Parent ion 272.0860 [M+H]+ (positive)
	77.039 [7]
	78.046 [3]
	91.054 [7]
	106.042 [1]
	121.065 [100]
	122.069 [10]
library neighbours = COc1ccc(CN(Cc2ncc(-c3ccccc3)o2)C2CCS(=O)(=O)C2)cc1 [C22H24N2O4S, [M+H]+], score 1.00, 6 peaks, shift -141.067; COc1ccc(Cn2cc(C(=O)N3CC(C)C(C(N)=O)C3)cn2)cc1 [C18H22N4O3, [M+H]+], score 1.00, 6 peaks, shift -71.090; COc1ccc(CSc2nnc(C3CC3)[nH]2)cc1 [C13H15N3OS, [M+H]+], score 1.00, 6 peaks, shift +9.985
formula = C14H13N3OS
smiles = COc1ccc(CNc2ncnc3ccsc23)cc1
instrument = Bruker timsTOF Pro 2
collision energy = 40 eV
ccs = 163.6
